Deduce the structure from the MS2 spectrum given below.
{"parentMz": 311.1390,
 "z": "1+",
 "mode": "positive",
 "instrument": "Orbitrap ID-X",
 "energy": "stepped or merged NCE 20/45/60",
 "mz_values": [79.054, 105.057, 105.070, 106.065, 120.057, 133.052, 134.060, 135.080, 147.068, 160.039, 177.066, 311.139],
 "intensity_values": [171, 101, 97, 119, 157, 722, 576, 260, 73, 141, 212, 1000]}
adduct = [M+H]+
formula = C18H18N2O3
smiles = COc1ccc(CCNC(=O)c2cc3nc(C)ccc3o2)cc1
